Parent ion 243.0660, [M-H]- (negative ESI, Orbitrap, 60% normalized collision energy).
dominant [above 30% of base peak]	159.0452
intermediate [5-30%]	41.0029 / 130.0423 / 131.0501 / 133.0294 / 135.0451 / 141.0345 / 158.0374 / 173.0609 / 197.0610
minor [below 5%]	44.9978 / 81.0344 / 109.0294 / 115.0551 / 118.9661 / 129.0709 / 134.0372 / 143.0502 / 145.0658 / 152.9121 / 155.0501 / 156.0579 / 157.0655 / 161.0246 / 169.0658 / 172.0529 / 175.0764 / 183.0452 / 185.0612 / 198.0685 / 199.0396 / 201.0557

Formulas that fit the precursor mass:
C12H14F2OS (-0.3 ppm), C14H12O4 (-1.2 ppm), C9H13ClN4O2 (+2.3 ppm), C8H13N4O3P (+3.1 ppm), C9H15F3O2S (-5.0 ppm); 11 CHNOPSFCl formulas within 5 ppm
Which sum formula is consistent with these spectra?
C14H12O4
What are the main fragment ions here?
197.0610 C13H9O2-; 135.0451 C8H7O2-; 133.0294 C8H5O2-
Structural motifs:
phenol, benzene ring
Molecular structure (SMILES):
c1c(O)cc(O)cc1C=Cc1ccc(O)c(O)c1
Identified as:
piceatannol
